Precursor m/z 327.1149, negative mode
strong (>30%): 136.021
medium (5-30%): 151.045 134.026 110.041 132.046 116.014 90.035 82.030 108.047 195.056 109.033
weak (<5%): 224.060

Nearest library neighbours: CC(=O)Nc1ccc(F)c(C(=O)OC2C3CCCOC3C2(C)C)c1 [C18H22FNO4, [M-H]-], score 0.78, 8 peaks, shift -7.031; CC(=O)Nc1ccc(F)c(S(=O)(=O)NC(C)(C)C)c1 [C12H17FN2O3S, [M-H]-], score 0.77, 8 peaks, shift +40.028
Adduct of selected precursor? [M-H]-
Predicted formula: C18H17FN2O3
Give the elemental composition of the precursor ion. C18H16FN2O3-
Note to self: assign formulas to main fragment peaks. 151.045 C8H6FNO-; 136.021 C7H3FNO-; 116.014 C7H2NO-; 110.041 C6H5FN-; 90.035 C6H4N-
What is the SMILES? CC(=O)Nc1ccc(F)c(C(=O)N2c3ccccc3OCC2C)c1
Instrument: Bruker timsTOF Pro 2
CE: 60 eV
Collision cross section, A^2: 176.7
